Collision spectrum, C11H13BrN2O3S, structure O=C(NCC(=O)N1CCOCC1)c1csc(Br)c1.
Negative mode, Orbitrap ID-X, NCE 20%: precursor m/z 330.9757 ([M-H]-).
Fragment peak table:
78.9184 = 100 Br- / 169.0612 = 16 C7H9N2O3- / 243.9064 = 36 C7H3BrNO2S- / 251.0492 = 5 C11H11N2O3S- / 261.9171 = 14 / 330.9754 = 49 C11H12BrN2O3S-
